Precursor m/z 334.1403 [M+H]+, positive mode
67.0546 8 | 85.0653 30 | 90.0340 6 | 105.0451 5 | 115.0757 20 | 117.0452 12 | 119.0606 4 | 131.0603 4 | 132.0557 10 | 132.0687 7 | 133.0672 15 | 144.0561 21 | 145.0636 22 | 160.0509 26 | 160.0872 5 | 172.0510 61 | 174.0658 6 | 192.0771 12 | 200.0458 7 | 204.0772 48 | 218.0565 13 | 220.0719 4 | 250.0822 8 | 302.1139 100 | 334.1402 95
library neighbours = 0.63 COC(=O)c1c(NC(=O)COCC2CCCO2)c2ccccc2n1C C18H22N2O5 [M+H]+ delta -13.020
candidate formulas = C22H17F2N (+0.4 ppm), C16H19N3O5 (+1.7 ppm), C11H20ClF4N5 (-3.9 ppm); 55 CHNOPSFCl formulas within 10 ppm
formula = C16H19N3O5
fragments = 302.1139 C15H16N3O4+, 204.0772 C10H10N3O2+, 172.0510 C9H6N3O+, 160.0509 C8H6N3O+, 85.0653 C5H9O+
smiles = COC(=O)c1cnn2ccc(NC(=O)COCC3CCCO3)cc12
instrument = Bruker timsTOF Pro 2
collision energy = 20/40/60 eV combined
ccs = 178.3
